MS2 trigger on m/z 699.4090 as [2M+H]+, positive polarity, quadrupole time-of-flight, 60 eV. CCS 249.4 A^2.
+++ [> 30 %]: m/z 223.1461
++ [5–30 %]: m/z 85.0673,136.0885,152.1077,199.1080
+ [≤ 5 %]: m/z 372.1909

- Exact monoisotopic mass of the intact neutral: 349.2002
- MolecularFormula: C18H27N3O4
- Ion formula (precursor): C36H55N6O8+
- Note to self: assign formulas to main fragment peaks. 223.1461 C12H19N2O2+, 199.1080 C9H15N2O3+, 152.1077 C9H14NO+, 136.0885 C7H10N3+
- Enter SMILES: O(C)c1ccc(CCNC(=O)C(C)NC(=O)NCC2CCCO2)cc1
